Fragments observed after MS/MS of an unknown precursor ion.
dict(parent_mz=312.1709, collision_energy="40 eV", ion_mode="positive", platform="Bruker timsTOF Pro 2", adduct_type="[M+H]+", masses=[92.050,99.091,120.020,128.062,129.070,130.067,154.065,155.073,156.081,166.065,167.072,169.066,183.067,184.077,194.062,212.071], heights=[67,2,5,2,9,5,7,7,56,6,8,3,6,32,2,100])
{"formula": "C18H21N3O2", "groups": "amide, secondary amine, benzene ring, pyridine, piperazine", "smiles": "CC1CN(C(=O)c2cccc(OCc3cccnc3)c2)CCN1"}
